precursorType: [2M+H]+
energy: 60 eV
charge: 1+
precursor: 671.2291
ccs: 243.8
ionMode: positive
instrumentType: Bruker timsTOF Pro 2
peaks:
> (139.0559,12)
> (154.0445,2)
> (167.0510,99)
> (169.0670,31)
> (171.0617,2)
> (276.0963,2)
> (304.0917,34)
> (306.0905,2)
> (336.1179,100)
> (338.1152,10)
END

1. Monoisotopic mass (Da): 335.1104
2. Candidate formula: C16H18FN3O2S
3. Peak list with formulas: 336.1179 C16H19FN3O2S+; 304.0917 C15H15FN3OS+; 139.0559 C8H8FO+
4. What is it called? methyl 2-fluoro-4-({5H,6H,7H,8H,9H-[1,2,4]triazolo[4,3-a]azepin-3-ylsulfanyl}methyl)benzoate
5. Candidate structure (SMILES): COC(=O)c1ccc(CSc2nnc3n2CCCCC3)cc1F
